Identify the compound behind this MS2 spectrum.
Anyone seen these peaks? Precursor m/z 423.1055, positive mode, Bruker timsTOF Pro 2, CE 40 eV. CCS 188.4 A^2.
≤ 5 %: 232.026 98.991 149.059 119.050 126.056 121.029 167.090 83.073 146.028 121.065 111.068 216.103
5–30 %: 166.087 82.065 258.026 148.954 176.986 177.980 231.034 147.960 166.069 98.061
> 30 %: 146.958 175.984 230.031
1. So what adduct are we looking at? [M+H]+
2. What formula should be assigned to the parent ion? C19H23N2O5S2+
3. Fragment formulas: 230.031 C9H12NO2S2+, 175.984 C5H6NO2S2+, 146.958 C4H3O2S2+
4. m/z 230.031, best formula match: C9H12NO2S2+
5. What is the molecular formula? C19H22N2O5S2
6. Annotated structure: O=C(NCC1COc2ccccc2O1)C1CCN(S(=O)(=O)c2cccs2)CC1
